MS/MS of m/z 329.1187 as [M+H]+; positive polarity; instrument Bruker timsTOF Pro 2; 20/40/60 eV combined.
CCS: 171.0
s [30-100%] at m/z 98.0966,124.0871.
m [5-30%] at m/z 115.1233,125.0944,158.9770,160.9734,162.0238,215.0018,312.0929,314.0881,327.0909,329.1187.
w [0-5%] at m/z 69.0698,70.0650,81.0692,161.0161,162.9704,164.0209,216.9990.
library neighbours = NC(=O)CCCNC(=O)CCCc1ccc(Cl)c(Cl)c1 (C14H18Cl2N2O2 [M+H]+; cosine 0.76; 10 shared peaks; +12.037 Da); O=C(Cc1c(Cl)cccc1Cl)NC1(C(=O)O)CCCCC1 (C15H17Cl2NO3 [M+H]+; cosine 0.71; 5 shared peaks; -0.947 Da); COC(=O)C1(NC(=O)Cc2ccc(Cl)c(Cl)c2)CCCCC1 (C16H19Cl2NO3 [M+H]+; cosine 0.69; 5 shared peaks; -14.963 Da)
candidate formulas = C11H18F6O4 (+1.5 ppm), C16H22Cl2N2O (+1.5 ppm), C15H22ClN2O2P (+2.1 ppm), C11H24N2O5S2 (-3.8 ppm), C8H18F5N4O2P (+8.1 ppm); 66 CHNOPSFCl formulas within 10 ppm
formula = C16H22Cl2N2O
neutral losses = H3N (ammonia) to 312.0929
smiles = CC1CC(N)CCN1C(=O)CCCc1ccc(Cl)c(Cl)c1
